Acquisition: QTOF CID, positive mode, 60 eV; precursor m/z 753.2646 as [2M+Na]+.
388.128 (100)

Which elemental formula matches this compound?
C20H19N3O4
